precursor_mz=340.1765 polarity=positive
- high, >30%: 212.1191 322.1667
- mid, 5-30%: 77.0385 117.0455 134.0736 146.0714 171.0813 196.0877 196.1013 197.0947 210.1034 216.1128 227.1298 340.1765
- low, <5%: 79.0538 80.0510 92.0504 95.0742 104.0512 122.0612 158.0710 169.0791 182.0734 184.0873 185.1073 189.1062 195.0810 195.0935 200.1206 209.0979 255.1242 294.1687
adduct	[M+H]+
neutral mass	339.1695
formula	C18H21N5O2
precursor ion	C18H22N5O2+
neutral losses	H2O (water) to 322.1667
smiles	Cc1ccc(C#N)c(N2CCCC(O)(Cc3nc(C4CC4)no3)C2)n1
name	2-{3-[(3-cyclopropyl-1,2,4-oxadiazol-5-yl)methyl]-3-hydroxypiperidin-1-yl}-6-methylpyridine-3-carbonitrile
instrument	Bruker timsTOF Pro 2
collision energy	20/40/60 eV combined
ccs	183.8
